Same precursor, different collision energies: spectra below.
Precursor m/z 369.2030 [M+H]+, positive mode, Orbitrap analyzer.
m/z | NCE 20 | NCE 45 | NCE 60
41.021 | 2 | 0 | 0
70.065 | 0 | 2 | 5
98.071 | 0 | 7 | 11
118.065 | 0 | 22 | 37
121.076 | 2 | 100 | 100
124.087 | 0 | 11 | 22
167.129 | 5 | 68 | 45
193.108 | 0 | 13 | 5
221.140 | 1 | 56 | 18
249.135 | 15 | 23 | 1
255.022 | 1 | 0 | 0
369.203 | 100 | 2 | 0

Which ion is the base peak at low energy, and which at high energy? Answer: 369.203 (C19H25N6O2+) and 121.076 (C7H9N2+), respectively.
Q: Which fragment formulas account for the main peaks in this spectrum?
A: 249.135 C12H17N4O2+; 221.140 C11H17N4O+; 193.108 C9H13N4O+; 167.129 C8H15N4+; 124.087 C6H10N3+; 121.076 C7H9N2+; 118.065 C8H8N+; 98.071 C4H8N3+
Q: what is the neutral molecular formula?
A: C19H24N6O2
Q: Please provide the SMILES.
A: CN1C(=O)CC(C(=O)N2CCN(c3nccn3C)CC2)C1c1cccnc1
